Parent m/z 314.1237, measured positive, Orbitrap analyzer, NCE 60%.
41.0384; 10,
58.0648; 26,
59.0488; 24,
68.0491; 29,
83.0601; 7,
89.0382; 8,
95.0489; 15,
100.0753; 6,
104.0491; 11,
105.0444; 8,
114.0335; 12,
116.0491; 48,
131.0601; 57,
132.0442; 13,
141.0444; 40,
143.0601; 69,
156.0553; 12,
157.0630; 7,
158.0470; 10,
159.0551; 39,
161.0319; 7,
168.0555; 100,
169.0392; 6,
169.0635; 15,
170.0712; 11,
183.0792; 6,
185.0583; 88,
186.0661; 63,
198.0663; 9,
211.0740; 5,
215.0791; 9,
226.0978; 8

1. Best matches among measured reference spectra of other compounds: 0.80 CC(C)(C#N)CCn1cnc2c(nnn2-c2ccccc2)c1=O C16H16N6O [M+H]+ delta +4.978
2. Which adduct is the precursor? [M+H]+
3. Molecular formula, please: C15H15N5O3
4. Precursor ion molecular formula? C15H16N5O3+
5. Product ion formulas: 59.0488 C3H7O+, 41.0384 C3H5+
6. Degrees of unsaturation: 11
7. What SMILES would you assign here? O(C)C(=O)C(CC)n1cnc2c(nnn2-c2ccccc2)c1=O
